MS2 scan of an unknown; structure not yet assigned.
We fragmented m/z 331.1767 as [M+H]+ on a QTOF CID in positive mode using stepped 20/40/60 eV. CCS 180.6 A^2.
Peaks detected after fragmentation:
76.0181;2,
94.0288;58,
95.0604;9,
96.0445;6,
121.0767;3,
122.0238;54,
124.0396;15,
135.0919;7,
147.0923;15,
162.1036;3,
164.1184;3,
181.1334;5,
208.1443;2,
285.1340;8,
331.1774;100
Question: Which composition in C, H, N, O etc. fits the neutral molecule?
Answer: C17H22N4O3
Question: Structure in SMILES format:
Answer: CCOCC1CN(C(=O)c2cncc(O)c2)CC1c1cnn(C)c1
